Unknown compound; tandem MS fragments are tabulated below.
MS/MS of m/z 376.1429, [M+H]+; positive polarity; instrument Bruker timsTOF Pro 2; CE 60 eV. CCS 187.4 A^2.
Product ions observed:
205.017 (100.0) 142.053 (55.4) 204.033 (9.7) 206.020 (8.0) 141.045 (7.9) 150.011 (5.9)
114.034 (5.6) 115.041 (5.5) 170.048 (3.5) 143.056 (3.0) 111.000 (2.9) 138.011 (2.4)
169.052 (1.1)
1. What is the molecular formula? C19H22ClN3O3
2. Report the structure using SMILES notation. O=C(c1ccn(-c2ccccc2Cl)n1)N1CCOCC2(CCOCC2)C1
3. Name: 11-[1-(2-chlorophenyl)-1H-pyrazole-3-carbonyl]-3,8-dioxa-11-azaspiro[5.6]dodecane
